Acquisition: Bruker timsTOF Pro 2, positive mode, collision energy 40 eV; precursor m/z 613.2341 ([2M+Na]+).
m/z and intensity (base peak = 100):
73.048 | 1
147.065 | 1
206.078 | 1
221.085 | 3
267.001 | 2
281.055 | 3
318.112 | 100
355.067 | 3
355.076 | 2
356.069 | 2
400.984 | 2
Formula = C15H18FNO4
Groups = carboxylic acid; amide; benzene ring; pyrrolidine; aryl fluoride
Smiles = CCC(Oc1ccccc1F)C(=O)N1CCC(C(=O)O)C1
Name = 1-[2-(2-fluorophenoxy)butanoyl]pyrrolidine-3-carboxylic acid
